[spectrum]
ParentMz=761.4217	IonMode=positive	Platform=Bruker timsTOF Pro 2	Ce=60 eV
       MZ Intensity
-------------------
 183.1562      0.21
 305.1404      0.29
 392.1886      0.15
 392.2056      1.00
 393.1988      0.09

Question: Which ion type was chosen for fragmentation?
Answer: [2M+Na]+
Question: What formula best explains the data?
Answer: C20H27N5O2
Question: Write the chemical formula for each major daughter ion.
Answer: 392.2056 C20H27N5NaO2+
Question: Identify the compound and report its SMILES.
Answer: O=C(NCC1(N2CCOCC2)CCCCC1)c1cnn(-c2ccccc2)n1
Question: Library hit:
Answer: N-{[1-(morpholin-4-yl)cyclohexyl]methyl}-2-phenyl-2H-1,2,3-triazole-4-carboxamide
